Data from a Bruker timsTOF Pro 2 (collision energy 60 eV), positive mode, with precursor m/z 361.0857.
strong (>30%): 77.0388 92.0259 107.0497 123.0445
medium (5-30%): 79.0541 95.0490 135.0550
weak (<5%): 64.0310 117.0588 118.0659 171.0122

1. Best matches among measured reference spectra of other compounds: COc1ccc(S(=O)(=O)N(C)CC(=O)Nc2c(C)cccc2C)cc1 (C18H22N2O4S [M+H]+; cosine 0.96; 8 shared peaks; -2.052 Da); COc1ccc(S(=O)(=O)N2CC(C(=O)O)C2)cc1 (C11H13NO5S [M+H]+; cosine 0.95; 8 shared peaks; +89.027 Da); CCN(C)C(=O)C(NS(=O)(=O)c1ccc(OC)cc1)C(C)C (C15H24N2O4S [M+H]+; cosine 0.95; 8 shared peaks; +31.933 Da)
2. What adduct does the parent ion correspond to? [M+H-CH3OH]+
3. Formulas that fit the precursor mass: C14H23ClF2O8 (-0.8 ppm), C18H20N2O6S (+1.1 ppm), C10H20Cl2F2N8O2 (-2.0 ppm), C13H18F2N6O4S (-8.1 ppm), C14H24Cl2F2N2O4 (-8.9 ppm); 179 CHNOPSFCl formulas within 10 ppm
4. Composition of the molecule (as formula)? C18H20N2O6S
5. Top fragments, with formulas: 123.0445 C7H7O2+, 107.0497 C7H7O+, 95.0490 C6H7O+, 92.0259 C6H4O+, 77.0388 C6H5+
6. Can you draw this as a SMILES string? COC(=O)c1ccccc1NC(=O)CN(C)S(=O)(=O)c1ccc(OC)cc1
